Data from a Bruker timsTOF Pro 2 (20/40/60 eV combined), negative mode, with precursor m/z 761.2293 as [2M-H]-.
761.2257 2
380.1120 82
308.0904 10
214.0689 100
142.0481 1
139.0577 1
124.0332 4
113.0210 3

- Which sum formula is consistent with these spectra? C19H18F3NO4
- Which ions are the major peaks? 380.1120 C19H17F3NO4-; 308.0904 C16H13F3NO2-; 214.0689 C10H10F2NO2-
- 2D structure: COc1ccc(CC(=O)N(CCC(=O)O)Cc2ccc(F)c(F)c2)cc1F
- Compound: 3-{N-[(3,4-difluorophenyl)methyl]-2-(3-fluoro-4-methoxyphenyl)acetamido}propanoic acid
